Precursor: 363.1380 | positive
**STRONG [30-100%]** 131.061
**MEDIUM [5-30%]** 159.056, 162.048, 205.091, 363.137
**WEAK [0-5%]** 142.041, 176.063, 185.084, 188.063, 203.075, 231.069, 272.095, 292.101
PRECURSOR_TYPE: [M+H]+
What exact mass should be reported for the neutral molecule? 362.1303
Possible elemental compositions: C16H16F2N6O2 (+1.2 ppm), C20H24Cl2N2 (-2.6 ppm), C11H16F6N6O (+4.8 ppm), C10H27ClN6O2S2 (-5.0 ppm), C13H22F4N2O3S (+5.5 ppm); 105 CHNOPSFCl formulas within 10 ppm
Molecular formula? C16H16F2N6O2
What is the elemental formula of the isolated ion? C16H17F2N6O2+
Write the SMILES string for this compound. O=C(Cc1ccc2[nH]ncc2c1)N1CCn2c(nn(CC(F)F)c2=O)C1
Instrument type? Bruker timsTOF Pro 2
Collision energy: 40 eV
Collision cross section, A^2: 173.6
